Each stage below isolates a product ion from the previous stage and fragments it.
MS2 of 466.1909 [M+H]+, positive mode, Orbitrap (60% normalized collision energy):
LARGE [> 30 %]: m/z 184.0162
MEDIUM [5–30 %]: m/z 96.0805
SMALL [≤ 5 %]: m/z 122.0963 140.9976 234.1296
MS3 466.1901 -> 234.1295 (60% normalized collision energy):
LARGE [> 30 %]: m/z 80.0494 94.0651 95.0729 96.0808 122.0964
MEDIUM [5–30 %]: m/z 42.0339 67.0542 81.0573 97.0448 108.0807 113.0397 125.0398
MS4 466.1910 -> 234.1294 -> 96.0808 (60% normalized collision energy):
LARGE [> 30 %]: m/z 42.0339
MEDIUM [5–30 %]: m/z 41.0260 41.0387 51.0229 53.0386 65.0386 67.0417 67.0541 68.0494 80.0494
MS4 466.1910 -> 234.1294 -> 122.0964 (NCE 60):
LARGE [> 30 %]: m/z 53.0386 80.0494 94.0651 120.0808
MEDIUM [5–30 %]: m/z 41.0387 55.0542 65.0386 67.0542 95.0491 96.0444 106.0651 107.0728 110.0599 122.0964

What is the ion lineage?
C23H30ClFN3O4+ -(C9H13ClN2O3)-> C14H17FNO+ -(C8H7FO)-> C6H10N+
C23H30ClFN3O4+ -(C9H13ClN2O3)-> C14H17FNO+ -(C6H5FO)-> C8H12N+
Based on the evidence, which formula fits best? C23H29ClFN3O4. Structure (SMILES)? COc1cc(N)c(Cl)cc1C(=O)NC1CCN(CCCOc2ccc(F)cc2)CC1OC. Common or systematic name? cisapride.
